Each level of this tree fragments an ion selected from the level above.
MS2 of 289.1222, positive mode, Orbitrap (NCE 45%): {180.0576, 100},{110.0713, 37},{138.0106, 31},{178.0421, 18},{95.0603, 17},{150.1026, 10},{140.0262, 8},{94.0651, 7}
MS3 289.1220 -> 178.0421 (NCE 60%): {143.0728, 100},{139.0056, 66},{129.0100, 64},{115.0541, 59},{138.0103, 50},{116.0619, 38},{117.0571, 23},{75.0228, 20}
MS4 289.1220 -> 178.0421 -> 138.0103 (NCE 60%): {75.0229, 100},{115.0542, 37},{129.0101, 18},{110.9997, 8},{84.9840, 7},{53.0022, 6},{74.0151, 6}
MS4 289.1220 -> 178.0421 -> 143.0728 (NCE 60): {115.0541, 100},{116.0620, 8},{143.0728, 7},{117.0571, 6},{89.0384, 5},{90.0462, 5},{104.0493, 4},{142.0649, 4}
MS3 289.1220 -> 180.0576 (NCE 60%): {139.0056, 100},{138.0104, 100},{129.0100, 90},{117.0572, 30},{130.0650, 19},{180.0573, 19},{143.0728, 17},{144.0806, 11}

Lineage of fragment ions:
C15H18ClN4+ -(C5H9N3)-> C10H9ClN+ -(C3H4)-> C7H5ClN+
C15H18ClN4+ -(C5H9N3)-> C10H9ClN+ -(Cl)-> C10H9N+
C15H18ClN4+ -(C5H7N3)-> C10H11ClN+
Adduct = [M+H]+
Formula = C15H17ClN4
Smiles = Cc1nccc(NC2CCN(c3ccc(Cl)cc3)C2)n1
